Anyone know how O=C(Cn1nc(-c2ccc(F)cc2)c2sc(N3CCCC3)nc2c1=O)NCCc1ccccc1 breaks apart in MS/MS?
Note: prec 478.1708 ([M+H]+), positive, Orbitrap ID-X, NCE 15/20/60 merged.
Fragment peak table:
| mz | rel. int. % | annotation |
| :-: | :-: | :-: |
| 70.0652 | 5 | C4H8N+ |
| 192.0600 | 10 |  |
| 230.1104 | 4 |  |
| 286.0830 | 16 |  |
| 301.0703 | 7 |  |
| 329.0881 | 31 | C16H14FN4OS+ |
| 357.0809 | 100 | C20H13N4OS+ |
| 478.1701 | 6 | C25H25FN5O2S+ |
